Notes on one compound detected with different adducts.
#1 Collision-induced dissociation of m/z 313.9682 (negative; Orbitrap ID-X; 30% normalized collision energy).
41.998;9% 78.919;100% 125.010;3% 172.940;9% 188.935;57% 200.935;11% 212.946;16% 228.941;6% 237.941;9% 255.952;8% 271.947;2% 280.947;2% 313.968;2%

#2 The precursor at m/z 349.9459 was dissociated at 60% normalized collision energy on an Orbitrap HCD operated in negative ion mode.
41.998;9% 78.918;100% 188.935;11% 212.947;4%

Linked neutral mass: 314.9755 from 313.9682 as [M-H]-, 314.9765 from 349.9459 as [M+Cl]-
{"formula": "C9H7BrFN5O2", "fragments": "from the [M-H]- precursor, 237.941 C8H2BrFN3-, 212.946 C7H3BrFN2-, 172.940 C6H3BrF-, 78.919 Br-, 41.998 CNO-", "smiles": "Nc1nonc1C(=Nc1ccc(F)c(Br)c1)NO", "name": "IDO-IN-1"}
